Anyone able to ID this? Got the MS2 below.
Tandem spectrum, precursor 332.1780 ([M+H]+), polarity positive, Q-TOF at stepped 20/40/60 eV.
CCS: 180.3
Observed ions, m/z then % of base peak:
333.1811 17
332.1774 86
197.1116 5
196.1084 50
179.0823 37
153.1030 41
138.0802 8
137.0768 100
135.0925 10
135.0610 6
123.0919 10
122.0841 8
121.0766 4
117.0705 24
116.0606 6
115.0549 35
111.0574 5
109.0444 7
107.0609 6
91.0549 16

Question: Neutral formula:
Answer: C18H22FN3O2
Question: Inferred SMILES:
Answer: Cc1cc(F)ccc1C(C)NC(=O)C1CCOC1c1nccn1C
